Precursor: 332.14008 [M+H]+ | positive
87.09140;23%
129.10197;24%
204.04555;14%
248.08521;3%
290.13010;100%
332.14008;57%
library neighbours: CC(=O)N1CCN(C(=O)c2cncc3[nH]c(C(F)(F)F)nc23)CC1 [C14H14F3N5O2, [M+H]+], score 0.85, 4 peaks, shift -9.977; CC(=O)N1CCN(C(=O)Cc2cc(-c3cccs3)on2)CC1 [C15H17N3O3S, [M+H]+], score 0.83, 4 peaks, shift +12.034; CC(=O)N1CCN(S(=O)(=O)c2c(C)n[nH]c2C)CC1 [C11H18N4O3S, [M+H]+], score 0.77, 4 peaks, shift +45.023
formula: C17H18FN3O3
fragments: 290.13010 C15H17FN3O2+; 204.04555 C11H7FNO2+; 129.10197 C6H13N2O+; 87.09140 C4H11N2+
neutral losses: C2H2O (ketene) to 290.13010
rdbe: 10
smiles: CC(=O)N1CCN(C(=O)Cc2cc(-c3ccc(F)cc3)on2)CC1
instrument: Orbitrap ID-X
collision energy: NCE 20%
